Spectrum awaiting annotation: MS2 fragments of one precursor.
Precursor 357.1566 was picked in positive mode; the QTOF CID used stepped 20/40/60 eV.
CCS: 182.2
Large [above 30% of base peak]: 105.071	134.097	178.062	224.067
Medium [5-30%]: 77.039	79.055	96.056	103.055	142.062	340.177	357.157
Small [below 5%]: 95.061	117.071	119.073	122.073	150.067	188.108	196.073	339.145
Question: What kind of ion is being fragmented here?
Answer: [M+H]+
Question: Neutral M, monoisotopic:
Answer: 356.1485
Question: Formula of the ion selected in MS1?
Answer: C18H21N4O4+
Question: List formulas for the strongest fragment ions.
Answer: 224.067 C9H10N3O4+; 178.062 C8H8N3O2+; 142.062 C5H8N3O2+; 134.097 C9H12N+; 105.071 C8H9+; 103.055 C8H7+; 96.056 C4H6N3+; 79.055 C6H7+
Question: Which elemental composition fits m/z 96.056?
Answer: C4H6N3+
Question: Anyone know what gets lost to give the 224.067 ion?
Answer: C9H11N
Question: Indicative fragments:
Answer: 77.039 = phenyl
Question: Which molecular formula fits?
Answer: C18H20N4O4
Question: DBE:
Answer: 11
Question: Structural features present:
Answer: carboxylic acid; amide; lactam; benzene ring; pyrazole
Question: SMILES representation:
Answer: c1ccccc1CCN1CC(C(=O)Nc2ccn(CC(=O)O)n2)CC1=O
